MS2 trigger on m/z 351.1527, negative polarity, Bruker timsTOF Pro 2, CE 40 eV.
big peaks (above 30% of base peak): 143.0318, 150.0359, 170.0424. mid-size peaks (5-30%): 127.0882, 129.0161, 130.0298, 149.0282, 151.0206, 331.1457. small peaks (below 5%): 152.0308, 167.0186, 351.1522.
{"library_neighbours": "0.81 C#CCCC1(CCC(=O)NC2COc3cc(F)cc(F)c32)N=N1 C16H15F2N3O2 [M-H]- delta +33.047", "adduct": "[M-H]-", "neutral_mass": "352.1598", "candidate_formulas": "C18H22F2N2O3 (+0.4 ppm), C11H22F2N8OS (-1.6 ppm), C14H26F2N4S2 (+9.3 ppm); 57 CHNOPSFCl formulas within 10 ppm", "formula": "C18H22F2N2O3", "smiles": "CCCC(=O)N1CCC(C(=O)NC2COc3cc(F)cc(F)c32)CC1"}
